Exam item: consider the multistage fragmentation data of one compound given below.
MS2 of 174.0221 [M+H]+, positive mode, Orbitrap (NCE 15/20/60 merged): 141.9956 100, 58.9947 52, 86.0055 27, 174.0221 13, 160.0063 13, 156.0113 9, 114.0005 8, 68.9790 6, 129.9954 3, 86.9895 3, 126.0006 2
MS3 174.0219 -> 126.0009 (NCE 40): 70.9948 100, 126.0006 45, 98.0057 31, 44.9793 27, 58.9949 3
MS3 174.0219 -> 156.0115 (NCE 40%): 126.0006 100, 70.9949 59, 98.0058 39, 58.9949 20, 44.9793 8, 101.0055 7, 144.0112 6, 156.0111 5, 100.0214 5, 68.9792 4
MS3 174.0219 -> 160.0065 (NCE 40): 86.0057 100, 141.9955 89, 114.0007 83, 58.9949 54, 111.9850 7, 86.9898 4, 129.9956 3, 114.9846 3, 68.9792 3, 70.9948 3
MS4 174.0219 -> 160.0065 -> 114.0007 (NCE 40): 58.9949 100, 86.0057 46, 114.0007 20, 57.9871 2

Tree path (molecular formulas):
C6H8NO3S+ -(CH4O2)-> C5H4NOS+
C6H8NO3S+ -(H2O)-> C6H6NO2S+
C6H8NO3S+ -(CH2)-> C5H6NO3S+ -(CH2O2)-> C4H4NOS+
{"formula": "C6H7NO3S", "name": "4-(methoxymethyl)-1,3-thiazole-5-carboxylic acid", "smiles": "COCc1ncsc1C(=O)O"}
